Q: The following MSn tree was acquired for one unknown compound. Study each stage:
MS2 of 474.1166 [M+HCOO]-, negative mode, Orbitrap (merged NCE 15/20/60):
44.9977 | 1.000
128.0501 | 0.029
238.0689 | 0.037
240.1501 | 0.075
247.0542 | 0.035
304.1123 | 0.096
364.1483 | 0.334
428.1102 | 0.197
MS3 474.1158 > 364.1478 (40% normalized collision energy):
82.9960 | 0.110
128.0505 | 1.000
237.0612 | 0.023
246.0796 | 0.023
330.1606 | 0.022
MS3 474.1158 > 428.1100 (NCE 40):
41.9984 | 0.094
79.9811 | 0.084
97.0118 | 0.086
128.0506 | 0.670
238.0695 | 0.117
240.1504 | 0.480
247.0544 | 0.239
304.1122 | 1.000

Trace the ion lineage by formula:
C22H24N3O5S2- -(CH2O4S)-> C21H22N3OS-
C22H24N3O5S2- -(CH2O2)-> C21H22N3O3S2-
Question: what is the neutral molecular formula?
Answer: C21H23N3O3S2
Question: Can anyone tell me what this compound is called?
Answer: 1-[4-(4-METHYL-1,1-DIOXIDO-5-PHENYL-3-ISOTHIAZOLYL)-1,4-DIAZEPAN-1-YL]-2-(2-THIENYL)ETHANONE
Question: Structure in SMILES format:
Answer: CC1=C(c2ccccc2)S(=O)(=O)N=C1N1CCCN(C(=O)Cc2cccs2)CC1
